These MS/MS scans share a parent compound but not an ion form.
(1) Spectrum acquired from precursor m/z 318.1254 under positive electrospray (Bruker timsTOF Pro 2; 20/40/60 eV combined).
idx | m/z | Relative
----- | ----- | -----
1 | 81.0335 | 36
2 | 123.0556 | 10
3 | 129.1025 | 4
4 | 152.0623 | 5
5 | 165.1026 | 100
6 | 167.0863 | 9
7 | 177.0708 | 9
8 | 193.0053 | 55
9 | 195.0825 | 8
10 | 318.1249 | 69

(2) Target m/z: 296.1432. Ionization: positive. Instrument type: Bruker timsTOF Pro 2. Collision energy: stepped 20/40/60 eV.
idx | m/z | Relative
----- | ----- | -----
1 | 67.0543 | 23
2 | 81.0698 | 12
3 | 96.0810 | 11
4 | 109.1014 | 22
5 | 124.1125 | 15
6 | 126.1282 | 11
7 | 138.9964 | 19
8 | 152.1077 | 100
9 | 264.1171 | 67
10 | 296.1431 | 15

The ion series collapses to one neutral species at 295.1362 from 318.1254 as [M+Na]+, 295.1359 from 296.1432 as [M+H]+.
Write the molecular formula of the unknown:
C14H21N3O2S
What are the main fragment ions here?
from the [M+H]+ precursor, 264.1171 C13H18N3OS+, 152.1077 C9H14NO+, 138.9964 C5H3N2OS+, 109.1014 C8H13+, 67.0543 C5H7+
Canonical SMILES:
COCc1csc(NC(=O)N2CCCC2C2CCC2)n1
